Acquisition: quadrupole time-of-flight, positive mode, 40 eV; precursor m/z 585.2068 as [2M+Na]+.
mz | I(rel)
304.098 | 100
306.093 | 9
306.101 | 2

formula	C14H19NO3S
precursor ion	C28H38N2NaO6S2+
fragments	304.098 C14H19NNaO3S+
rdbe	6
